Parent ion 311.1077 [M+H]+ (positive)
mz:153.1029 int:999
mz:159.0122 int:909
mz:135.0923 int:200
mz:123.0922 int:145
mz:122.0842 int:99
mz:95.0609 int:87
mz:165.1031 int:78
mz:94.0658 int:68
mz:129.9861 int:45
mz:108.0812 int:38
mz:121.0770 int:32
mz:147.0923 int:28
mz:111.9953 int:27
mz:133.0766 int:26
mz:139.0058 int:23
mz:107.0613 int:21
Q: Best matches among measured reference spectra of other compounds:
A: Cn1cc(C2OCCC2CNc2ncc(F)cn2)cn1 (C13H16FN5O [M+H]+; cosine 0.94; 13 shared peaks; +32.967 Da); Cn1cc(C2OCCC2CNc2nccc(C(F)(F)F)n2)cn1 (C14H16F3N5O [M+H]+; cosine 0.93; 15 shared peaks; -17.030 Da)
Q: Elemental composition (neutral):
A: C14H16ClFN4O
Q: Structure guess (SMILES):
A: Cn1cc(C2OCCC2CNc2ncc(Cl)cc2F)cn1
Q: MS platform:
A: Bruker timsTOF Pro 2
Q: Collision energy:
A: 40 eV
Q: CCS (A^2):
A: 166.7
